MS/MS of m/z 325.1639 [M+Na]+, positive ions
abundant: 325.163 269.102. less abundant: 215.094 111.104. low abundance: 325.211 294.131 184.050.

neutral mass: 302.1743
candidate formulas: C16H22N4O2 (+1.3 ppm), C15H27ClN2O2 (-4.7 ppm), C15H26O6 (+5.8 ppm); 16 CHNOPSFCl formulas within 10 ppm
formula: C16H22N4O2
precursor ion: C16H22N4NaO2+
neutral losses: C4H8 (butene) to 269.102
groups: amide; benzene ring
smiles: Cc1ccc(NC(=O)Cn2cnn(C(C)(C)C)c2=O)c(C)c1
instrument: Bruker timsTOF Pro 2
collision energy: 20 eV
ccs: 186.4
